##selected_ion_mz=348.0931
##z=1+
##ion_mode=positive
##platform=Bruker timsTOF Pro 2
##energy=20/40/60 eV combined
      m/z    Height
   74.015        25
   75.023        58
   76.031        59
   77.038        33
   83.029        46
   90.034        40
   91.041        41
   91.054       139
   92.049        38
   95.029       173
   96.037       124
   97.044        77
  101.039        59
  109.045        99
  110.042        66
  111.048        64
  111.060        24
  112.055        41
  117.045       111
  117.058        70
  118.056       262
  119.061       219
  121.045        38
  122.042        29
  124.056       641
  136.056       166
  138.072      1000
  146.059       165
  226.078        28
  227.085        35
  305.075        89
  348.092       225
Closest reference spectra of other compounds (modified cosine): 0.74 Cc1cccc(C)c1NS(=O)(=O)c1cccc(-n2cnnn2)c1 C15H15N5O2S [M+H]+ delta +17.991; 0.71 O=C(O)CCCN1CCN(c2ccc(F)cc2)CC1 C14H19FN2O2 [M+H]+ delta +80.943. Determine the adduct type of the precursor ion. [M+H]+. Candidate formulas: C10H17F4N5S2 (-0.9 ppm), C15H14FN5O2S (+1.7 ppm), C19H19Cl2NO (+4.2 ppm), C13H22N3O2PS2 (-9.5 ppm); 86 CHNOPSFCl formulas within 10 ppm. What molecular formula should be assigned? C15H14FN5O2S. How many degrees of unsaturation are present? 11. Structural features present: aniline nitrogen, sulfonamide, benzene ring, aryl fluoride. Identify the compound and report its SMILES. c1ccc(S(=O)(=O)N(CC)c2cccc(F)c2)cc1-n1cnnn1.
